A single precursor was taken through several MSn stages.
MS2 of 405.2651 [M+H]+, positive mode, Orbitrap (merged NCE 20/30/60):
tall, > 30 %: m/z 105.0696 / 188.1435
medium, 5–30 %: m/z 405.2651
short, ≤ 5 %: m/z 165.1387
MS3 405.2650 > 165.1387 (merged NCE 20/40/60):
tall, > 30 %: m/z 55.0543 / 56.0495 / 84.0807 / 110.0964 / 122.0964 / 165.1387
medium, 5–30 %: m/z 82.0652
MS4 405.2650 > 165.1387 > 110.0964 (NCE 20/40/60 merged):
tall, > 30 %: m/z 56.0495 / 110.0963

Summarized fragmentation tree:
C25H33N4O+ -(C15H16N2O)-> C10H17N2+ -(C3H5N)-> C7H12N+
{"formula": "C25H32N4O", "class": "Organoheterocyclic compounds > Piperidines > Benzylpiperidines", "name": "TBPB", "smiles": "Cc1ccccc1CN1CCC(N2CCC(n3c(=O)[nH]c4ccccc43)CC2)CC1"}
